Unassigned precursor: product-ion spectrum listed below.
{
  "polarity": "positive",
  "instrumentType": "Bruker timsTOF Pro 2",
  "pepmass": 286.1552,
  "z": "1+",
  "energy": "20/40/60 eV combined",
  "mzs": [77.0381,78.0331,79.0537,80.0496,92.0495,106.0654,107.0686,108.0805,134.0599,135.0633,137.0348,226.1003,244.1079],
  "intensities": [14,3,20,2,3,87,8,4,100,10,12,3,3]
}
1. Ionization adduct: [M+H]+
2. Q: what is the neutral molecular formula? C16H19N3O2
3. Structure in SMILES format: c1(NC(=O)c2cccn2C2CC2)cccnc1OC(C)C
